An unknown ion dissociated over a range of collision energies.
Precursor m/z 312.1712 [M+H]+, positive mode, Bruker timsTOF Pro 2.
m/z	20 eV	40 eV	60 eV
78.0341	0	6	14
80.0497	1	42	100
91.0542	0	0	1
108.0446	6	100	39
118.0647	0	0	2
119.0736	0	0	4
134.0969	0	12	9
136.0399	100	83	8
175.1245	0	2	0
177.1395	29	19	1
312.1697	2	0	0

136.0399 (C7H6NO2+) dominates at low energy and 80.0497 (C5H6N+) at high energy.
1. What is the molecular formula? C18H21N3O2
2. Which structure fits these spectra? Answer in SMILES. Cc1ccccc1N1CCN(C(=O)Cn2ccccc2=O)CC1
